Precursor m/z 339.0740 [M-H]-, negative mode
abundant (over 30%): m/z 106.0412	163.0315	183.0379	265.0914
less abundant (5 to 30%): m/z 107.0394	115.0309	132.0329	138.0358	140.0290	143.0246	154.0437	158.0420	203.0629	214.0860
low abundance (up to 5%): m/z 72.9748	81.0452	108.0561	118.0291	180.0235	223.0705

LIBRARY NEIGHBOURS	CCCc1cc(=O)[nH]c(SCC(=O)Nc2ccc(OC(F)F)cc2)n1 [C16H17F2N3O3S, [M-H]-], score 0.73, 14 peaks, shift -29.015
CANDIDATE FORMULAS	C14H14F2N4O2S (+2.1 ppm), C17H8N8O (-2.4 ppm), C15H17ClN2O5 (-3.9 ppm), C8H19ClF2N4O4S (+8.6 ppm); 100 CHNOPSFCl formulas within 10 ppm
FORMULA	C14H14F2N4O2S
FRAGMENTS	158.0420 C7H6F2NO-; 140.0290 C5H6N3S-; 138.0358 C7H5FNO-; 108.0561 C5H6N3-; 106.0412 C5H4N3-; 72.9748 C2HOS-
GROUPS	amide, thioether, benzene ring, pyrimidine
NAME	2-[(4-amino-6-methylpyrimidin-2-yl)sulfanyl]-N-[4-(difluoromethoxy)phenyl]acetamide
SMILES	Cc1cc(N)nc(SCC(=O)Nc2ccc(OC(F)F)cc2)n1
INSTRUMENT	Bruker timsTOF Pro 2
COLLISION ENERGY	40 eV
CCS	176.2
